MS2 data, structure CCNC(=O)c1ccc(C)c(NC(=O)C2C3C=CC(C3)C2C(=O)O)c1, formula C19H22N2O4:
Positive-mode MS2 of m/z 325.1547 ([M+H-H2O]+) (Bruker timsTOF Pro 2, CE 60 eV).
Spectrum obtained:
Large (>30%) | 130.0658 [C9H8N+],186.0560 [C11H8NO2+],158.0608 [C10H8NO+],214.0513 [C12H8NO3+],91.0549 [C7H7+],142.0656 [C10H8N+],160.0763 [C10H10NO+],188.0711 [C11H10NO2+]
